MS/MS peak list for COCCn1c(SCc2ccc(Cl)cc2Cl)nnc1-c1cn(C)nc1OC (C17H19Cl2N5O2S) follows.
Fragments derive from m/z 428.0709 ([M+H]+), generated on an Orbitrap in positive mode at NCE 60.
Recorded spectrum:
59.0488 (0.192) = C3H7O+
60.9978 (0.109)
108.0553 (0.105) = C5H6N3+
120.0553 (0.096)
121.0631 (0.198)
136.0502 (0.247)
138.0659 (0.137)
158.9760 (1.000) = C7H5Cl2+
160.0615 (0.202) = C7H6N5+
166.0306 (0.240)
182.0493 (0.532) = C6H8N5S+
192.0335 (0.331) = C7H6N5S+
193.0414 (0.538)
196.0283 (0.087)
210.0444 (0.579) = C7H8N5OS+
211.0521 (0.804)
